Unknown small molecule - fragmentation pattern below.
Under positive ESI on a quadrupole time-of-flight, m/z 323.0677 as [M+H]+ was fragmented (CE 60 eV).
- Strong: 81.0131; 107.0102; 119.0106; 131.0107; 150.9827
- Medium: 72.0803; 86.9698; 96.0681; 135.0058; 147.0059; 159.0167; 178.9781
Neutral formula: C12H13F3N2O3S. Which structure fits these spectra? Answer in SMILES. CC1(C)CNC(=O)C1NS(=O)(=O)c1ccc(F)c(F)c1F. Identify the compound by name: N-(4,4-dimethyl-2-oxopyrrolidin-3-yl)-2,3,4-trifluorobenzene-1-sulfonamide.
